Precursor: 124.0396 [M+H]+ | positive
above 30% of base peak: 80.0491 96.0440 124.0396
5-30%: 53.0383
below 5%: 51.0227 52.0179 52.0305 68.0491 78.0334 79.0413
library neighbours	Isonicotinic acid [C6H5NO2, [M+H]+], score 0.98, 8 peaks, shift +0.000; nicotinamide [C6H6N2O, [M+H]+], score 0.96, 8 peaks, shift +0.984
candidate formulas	C6H5NO2 (+2.4 ppm)
formula	C6H5NO2
precursor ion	C6H6NO2+
class	Pyridines and derivatives / Pyridinecarboxylic acids and derivatives
np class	Alkaloids / Nicotinic acid alkaloids
smiles	O=C(O)c1cccnc1
name	nicotinic acid
reported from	Homo sapiens, Angelica sinensis, Pisum sativum, Euphorbia lancifolia, among others
instrument	Orbitrap ID-X
collision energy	NCE 20/45/60 merged
